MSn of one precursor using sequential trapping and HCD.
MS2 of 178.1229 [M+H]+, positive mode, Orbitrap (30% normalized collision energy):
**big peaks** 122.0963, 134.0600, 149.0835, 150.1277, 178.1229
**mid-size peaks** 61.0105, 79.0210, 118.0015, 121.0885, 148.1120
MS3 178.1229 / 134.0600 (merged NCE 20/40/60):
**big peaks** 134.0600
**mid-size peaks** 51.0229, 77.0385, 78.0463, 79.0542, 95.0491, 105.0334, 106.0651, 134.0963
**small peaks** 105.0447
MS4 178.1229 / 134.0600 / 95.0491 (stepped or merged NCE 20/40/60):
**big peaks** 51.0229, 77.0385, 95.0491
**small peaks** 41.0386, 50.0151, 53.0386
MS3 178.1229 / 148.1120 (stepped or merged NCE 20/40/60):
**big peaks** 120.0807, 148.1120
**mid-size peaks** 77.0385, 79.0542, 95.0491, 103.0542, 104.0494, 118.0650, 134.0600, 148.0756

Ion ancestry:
C11H16NO+, minus C3H8 gives C8H8NO+, minus C2HN gives C6H7O+
C11H16NO+, minus CH2O gives C10H14N+
formula	C11H15NO
smiles	CCN(CC)c1ccc(C=O)cc1
name	4-(Diethylamino)benzaldehyde
